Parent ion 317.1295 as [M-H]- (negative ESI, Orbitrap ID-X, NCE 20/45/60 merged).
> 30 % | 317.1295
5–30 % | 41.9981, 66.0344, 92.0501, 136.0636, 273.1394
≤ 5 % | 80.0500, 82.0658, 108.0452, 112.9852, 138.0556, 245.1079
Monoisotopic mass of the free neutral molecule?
318.1368
Neutral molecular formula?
C20H18N2O2
Which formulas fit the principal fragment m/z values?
273.1394 C19H17N2-; 66.0344 C4H4N-; 41.9981 CNO-
Functional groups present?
amide; benzene ring
Resolved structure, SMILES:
O=C(Nc1onc2c1CCCC2)c1ccc(-c2ccccc2)cc1
